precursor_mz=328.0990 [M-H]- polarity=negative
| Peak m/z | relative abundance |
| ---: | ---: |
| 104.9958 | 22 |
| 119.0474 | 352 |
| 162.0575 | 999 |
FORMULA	C18H16FNO4
SMILES	O=C(O)CC(NC(=O)c1ccc2c(c1)CCO2)c1ccc(F)cc1
INSTRUMENT	Bruker timsTOF Pro 2
COLLISION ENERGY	60 eV
CCS	196.1
